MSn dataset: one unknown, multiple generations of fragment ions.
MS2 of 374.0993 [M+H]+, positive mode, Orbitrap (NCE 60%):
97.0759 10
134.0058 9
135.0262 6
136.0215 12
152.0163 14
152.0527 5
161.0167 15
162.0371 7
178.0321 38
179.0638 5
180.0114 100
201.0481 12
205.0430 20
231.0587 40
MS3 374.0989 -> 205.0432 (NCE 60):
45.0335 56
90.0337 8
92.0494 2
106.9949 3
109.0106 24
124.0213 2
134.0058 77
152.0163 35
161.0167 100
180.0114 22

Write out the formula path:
C18H20N3O2S2+ -(C8H11NOS)-> C10H9N2OS+
- Determine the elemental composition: C18H19N3O2S2
- Annotated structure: O=C(c1nc2ccccc2s1)N1CCN(CC(O)c2cccs2)CC1
